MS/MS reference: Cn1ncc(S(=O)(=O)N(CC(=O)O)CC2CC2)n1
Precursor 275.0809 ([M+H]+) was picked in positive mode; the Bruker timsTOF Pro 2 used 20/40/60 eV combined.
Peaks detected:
strong (>30%): 175.029 146.002
medium (5-30%): 114.056 129.079 84.082
weak (<5%): 221.034 98.061 164.013 229.077 144.066
